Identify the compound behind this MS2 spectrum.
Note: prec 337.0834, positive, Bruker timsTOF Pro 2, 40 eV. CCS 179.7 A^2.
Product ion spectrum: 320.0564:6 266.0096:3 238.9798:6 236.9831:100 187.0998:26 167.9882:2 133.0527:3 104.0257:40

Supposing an [M+H]+ ion, M works out to 337.0834 - 1.0073 = 336.0761 Da.
Formula: C13H15F3N2O3S, +1.7 ppm, RDBE 6 (one of 105 candidates at 10 ppm).
How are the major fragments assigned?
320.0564 C13H13F3NO3S+, loss of ammonia (H3N)
236.9831 C8H4F3O3S+, loss of C5H12N2
104.0257 C7H4O+, loss of C6H12F3N2O2S
Product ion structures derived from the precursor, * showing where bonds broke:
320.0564 *C1CCCN(C(=O)c2ccc(S(=O)(=O)C(F)(F)F)cc2)C1
236.9831 *C(=O)c1ccc(S(=O)(=O)C(F)(F)F)cc1
104.0257 *C(=O)c1ccc(*)cc1
We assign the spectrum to 1-(4-trifluoromethanesulfonylbenzoyl)piperidin-3-amine, formula C13H15F3N2O3S, SMILES NC1CCCN(C(=O)c2ccc(S(=O)(=O)C(F)(F)F)cc2)C1.
Other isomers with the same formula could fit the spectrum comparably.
